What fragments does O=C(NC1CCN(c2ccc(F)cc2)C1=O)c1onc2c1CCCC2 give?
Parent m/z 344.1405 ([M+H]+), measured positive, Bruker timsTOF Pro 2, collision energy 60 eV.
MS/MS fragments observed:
strong (>30%): 95.029 122.041 124.056
medium (5-30%): 80.014 97.045 109.045 135.048 150.072
CCS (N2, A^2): 184.8
